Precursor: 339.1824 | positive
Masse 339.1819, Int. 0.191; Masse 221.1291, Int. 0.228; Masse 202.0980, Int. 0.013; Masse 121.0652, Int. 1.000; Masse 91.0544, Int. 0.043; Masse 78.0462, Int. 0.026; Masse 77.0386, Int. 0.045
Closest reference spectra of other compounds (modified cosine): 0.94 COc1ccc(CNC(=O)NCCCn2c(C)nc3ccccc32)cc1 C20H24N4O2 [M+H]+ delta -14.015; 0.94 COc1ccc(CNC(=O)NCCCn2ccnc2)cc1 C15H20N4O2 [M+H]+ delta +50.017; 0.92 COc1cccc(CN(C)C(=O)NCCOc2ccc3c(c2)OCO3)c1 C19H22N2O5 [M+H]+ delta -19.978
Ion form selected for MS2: [M+H]+
Candidate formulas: C19H22N4O2 (+2.5 ppm), C18H27ClN2O2 (-2.9 ppm), C14H20F2N8 (-8.2 ppm); 38 CHNOPSFCl formulas within 10 ppm
What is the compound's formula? C19H22N4O2
Formula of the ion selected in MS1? C19H23N4O2+
Annotate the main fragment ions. 221.1291 C12H17N2O2+, 121.0652 C8H9O+, 91.0544 C7H7+, 77.0386 C6H5+
Marker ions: 121.0652 = methoxybenzyl, 91.0544 = benzyl/tropylium, 77.0386 = phenyl
Present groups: methoxy; urea; benzene ring; imidazole
Which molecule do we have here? 3-[3-(1H-1,3-benzodiazol-1-yl)propyl]-1-[(4-methoxyphenyl)methyl]urea
Enter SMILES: COc1ccc(CNC(=O)NCCCn2cnc3ccccc32)cc1
Instrument: Bruker timsTOF Pro 2
Which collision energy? 20/40/60 eV combined
CCS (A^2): 175.0
